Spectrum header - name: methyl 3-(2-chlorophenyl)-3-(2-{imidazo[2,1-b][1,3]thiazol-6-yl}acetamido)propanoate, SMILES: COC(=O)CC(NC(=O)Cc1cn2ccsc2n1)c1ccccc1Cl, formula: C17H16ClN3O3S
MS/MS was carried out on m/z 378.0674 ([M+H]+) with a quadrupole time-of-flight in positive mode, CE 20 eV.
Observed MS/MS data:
137.017 (98, C6H5N2S+), 155.027 (132), 164.028 (138, C7H6N3S+), 165.012 (171, C7H5N2OS+), 182.039 (681, C7H8N3OS+), 304.031 (169, C14H11ClN3OS+), 346.042 (108, C16H13ClN3O2S+), 378.069 (999, C17H17ClN3O3S+)
